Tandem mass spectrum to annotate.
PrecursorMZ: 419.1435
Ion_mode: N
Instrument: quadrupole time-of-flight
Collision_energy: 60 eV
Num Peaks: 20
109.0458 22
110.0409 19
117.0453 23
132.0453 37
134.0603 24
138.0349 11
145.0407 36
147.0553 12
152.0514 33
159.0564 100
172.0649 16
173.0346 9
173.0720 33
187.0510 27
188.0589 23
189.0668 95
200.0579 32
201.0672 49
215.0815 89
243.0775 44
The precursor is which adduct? [M+HCOO]-. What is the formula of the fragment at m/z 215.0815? C12H11N2O2-. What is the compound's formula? C20H20F2N2O3. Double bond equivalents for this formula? 11. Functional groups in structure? amide, alcohol, benzene ring, pyrrolidine, aryl fluoride. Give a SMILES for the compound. CC(=O)Nc1ccc(F)c(C(=O)N2CCC(O)(Cc3ccc(F)cc3)C2)c1. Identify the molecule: N-(4-fluoro-3-{3-[(4-fluorophenyl)methyl]-3-hydroxypyrrolidine-1-carbonyl}phenyl)acetamide.
